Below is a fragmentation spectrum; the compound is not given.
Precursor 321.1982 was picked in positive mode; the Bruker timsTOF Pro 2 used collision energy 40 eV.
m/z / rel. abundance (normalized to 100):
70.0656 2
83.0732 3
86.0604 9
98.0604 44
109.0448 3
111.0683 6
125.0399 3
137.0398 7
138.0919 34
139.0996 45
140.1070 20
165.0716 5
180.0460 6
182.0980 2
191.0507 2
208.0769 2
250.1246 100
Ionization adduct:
[M+H]+
neutral_monoisotopic_mass:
320.1900
Any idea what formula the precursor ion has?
C18H26FN2O2+
Key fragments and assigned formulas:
250.1246 C14H17FNO2+, 140.1070 C8H14NO+, 139.0996 C8H13NO+, 138.0919 C8H12NO+, 98.0604 C5H8NO+
Neutral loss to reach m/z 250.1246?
C4H9N
Which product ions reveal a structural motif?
109.0448 = fluorobenzyl
Predicted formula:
C18H25FN2O2
RDBE:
7
Groups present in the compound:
amide; secondary amine; benzene ring; pyrrolidine; aryl fluoride
Any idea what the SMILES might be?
C1(C(=O)N2CCC(Oc3cccc(F)c3)C2)CCNC1C(C)C
